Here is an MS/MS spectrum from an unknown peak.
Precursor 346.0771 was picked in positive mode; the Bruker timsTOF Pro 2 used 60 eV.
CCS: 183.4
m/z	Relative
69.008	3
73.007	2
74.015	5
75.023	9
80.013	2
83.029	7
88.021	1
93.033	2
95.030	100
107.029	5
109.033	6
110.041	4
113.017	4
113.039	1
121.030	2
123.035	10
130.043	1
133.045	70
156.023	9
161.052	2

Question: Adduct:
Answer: [M+H]+
Question: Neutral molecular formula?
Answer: C15H12FN5O2S
Question: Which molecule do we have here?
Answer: N-(5-ethyl-1,3,4-thiadiazol-2-yl)-1-(4-fluorophenyl)-6-oxo-1,6-dihydropyridazine-3-carboxamide
Question: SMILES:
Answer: n1(-c2ccc(F)cc2)nc(C(=O)Nc2nnc(CC)s2)ccc1=O
